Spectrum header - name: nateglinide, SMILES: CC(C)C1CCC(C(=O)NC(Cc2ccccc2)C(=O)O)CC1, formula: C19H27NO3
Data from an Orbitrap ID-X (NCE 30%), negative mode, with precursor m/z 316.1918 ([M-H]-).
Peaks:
**strong (over 30%)** 91.055; 147.045; 164.071; 168.139; 316.190
**medium (5 to 30%)** 180.139
